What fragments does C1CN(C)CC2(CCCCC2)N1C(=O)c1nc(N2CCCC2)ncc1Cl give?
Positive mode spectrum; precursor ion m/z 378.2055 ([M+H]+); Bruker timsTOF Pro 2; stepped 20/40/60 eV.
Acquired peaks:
Abundant: 182.0485 [C8H9ClN3+], 209.0597 [C9H10ClN4+], 253.0858 [C11H14ClN4O+], 266.1175 [C12H17ClN5+], 378.2060 [C19H29ClN5O+]
Less abundant: 95.0861 [C7H11+], 126.1282 [C8H16N+], 140.0018 [C5H3ClN3+], 167.0122 [C6H4ClN4+], 267.1048
Low abundance: 112.9902 [C4H2ClN2+], 128.0024 [C4H3ClN3+], 153.0211 [C7H6ClN2+], 268.1028, 284.1281 [C12H19ClN5O+]
